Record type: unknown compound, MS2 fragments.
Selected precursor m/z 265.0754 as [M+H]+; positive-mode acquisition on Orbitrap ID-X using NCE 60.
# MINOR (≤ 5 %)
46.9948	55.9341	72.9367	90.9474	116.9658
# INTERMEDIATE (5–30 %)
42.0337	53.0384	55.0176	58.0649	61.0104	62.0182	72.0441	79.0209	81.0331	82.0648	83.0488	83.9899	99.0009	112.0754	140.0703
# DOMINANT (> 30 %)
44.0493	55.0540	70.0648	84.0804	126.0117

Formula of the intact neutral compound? C11H12N4O2S. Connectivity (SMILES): CN1CCCC(c2nc(-c3ccsn3)no2)C1=O.
